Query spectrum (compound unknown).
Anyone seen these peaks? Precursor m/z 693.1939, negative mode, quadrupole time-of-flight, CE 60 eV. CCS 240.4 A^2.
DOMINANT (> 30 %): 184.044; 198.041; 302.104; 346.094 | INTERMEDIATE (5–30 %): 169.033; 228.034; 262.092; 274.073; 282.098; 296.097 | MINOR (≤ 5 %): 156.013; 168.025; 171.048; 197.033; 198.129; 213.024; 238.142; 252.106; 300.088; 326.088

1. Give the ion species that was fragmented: [2M-H]-
2. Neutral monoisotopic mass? 347.1003
3. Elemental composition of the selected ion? C30H37F4N2O8S2-
4. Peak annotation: 228.034 C9H10NO4S-; 198.041 C6H10F2NO2S-; 184.044 C8H10NO2S-
5. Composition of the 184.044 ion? C8H10NO2S-
6. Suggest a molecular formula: C15H19F2NO4S
7. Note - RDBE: 6
8. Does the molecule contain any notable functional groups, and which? carboxylic acid, sulfonamide, benzene ring
9. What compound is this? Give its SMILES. CC1(C)C(CNS(=O)(=O)c2ccc(CCC(=O)O)cc2)C1(F)F
